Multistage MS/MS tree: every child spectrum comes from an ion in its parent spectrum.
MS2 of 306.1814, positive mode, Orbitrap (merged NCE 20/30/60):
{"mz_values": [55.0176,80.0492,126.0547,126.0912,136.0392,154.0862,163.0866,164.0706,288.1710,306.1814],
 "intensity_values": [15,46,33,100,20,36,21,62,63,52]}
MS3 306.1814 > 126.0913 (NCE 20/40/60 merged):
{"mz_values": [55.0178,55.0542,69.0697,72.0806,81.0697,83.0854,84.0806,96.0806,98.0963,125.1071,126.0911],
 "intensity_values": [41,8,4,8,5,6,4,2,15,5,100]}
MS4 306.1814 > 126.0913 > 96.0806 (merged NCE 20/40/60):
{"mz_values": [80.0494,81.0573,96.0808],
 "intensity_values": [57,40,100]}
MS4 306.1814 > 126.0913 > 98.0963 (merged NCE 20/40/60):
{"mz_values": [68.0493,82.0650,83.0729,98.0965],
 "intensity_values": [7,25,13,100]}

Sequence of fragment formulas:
C16H24N3O3+ -(C9H12N2O2)-> C7H12NO+ -(CH2O)-> C6H10N+
C16H24N3O3+ -(C9H12N2O2)-> C7H12NO+ -(CO)-> C6H12N+
Adduct: [M+H]+. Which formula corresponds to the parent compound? C16H23N3O3. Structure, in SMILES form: CCOc1cccc(CC(=O)NC2CCC(=O)NC2(C)C)n1.
